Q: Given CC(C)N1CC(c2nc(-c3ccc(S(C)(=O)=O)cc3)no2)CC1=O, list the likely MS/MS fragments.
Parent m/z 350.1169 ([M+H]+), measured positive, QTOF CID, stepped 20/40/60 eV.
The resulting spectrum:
Intense (> 30 %)	84.045 308.070 350.117
Moderate (5–30 %)	112.040 126.092 197.038
Faint (≤ 5 %)	72.081 118.053
